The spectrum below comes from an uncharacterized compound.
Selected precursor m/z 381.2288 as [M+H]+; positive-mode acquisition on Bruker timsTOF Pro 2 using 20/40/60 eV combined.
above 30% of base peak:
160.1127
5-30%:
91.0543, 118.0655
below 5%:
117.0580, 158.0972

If [M+H]+ is correct, the neutral compound is 381.2288 - 1.0073 = 380.2215 Da.
Elemental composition C22H28N4O2 (+0.8 ppm, RDBE 11), picked from 43 formulas within 10 ppm.
Working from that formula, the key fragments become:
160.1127 C11H14N+, loss of C11H15N3O2
158.0972 C11H12N+, loss of C11H17N3O2
118.0655 C8H8N+, loss of C14H21N3O2
91.0543 C7H7+, loss of C15H22N4O2; benzyl/tropylium
Which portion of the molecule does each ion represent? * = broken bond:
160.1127 *Cc1ccccc1N1CCCC1
158.0972 *Cc1ccccc1N1CCCC1
118.0655 *c1ccccc1CN(*)C
91.0543 *Cc1ccccc1*
It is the C22H28N4O2 compound drawn as CN(Cc1ccccc1N1CCCC1)C(=O)c1cc(N2CCOCC2)ccn1.
